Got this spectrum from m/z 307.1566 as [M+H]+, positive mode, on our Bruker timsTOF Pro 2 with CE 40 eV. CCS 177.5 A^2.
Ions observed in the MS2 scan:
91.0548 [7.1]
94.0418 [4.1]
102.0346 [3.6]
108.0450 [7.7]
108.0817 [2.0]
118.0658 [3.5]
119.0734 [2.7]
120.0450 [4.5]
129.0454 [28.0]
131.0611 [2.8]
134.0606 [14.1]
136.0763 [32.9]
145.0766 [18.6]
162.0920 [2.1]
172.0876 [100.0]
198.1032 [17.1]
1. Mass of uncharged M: 306.1481
2. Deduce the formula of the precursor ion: C18H19N4O+
3. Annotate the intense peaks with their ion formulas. 172.0876 C10H10N3+; 136.0763 C8H10NO+; 129.0454 C8H5N2+
4. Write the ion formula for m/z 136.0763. C8H10NO+
5. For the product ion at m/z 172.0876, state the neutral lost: C8H9NO
6. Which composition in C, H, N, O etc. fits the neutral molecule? C18H18N4O
7. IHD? 12
8. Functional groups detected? phenol, aniline nitrogen, benzene ring, piperazine
9. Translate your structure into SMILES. C1CN(c2ccc(O)cc2)CCN1c1cnc2ccccc2n1
